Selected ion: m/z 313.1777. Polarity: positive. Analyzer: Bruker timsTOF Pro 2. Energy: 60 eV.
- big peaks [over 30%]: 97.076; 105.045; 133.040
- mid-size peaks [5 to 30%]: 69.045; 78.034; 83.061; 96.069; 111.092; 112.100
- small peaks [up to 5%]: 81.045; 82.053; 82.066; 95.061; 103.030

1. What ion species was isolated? [M+H]+
2. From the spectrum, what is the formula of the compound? C16H20N6O
3. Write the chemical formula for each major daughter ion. 133.040 C7H5N2O+, 112.100 C6H12N2+, 111.092 C6H11N2+, 105.045 C6H5N2+, 97.076 C5H9N2+, 96.069 C5H8N2+, 83.061 C4H7N2+, 78.034 C5H4N+
4. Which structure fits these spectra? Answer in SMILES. c1(C2CN(C(=O)c3cc(C#N)cn3C)CCN2CC)ncc[nH]1
